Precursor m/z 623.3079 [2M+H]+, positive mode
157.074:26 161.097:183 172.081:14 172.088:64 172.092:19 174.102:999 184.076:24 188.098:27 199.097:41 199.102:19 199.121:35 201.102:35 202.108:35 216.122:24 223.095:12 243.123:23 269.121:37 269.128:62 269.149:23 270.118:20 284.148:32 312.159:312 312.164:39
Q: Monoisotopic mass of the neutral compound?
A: 311.1495
Q: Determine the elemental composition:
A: C15H17N7O
Q: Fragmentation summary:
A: 312.159 C15H18N7O+, 202.108 C10H12N5+, 174.102 C10H12N3+, 172.088 C10H10N3+
Q: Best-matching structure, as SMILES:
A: Cc1ccc(NCc2noc(C3CC3)n2)cc1-n1nnnc1C
Q: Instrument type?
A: Bruker timsTOF Pro 2
Q: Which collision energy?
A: 40 eV
Q: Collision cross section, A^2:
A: 270.0
